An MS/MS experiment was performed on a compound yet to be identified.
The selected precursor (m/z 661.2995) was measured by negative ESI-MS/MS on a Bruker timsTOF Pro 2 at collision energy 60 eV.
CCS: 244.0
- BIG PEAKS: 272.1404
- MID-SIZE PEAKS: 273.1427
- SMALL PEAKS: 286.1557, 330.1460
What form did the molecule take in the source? [2M-H]-. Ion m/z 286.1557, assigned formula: C16H20N3O2-. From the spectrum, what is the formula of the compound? C17H21N3O4. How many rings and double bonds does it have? 9. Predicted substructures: carboxylic acid, amide, benzene ring, pyrazole. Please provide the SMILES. CC(C)CCn1ccc(NC(=O)c2cccc(OCC(=O)O)c2)n1.
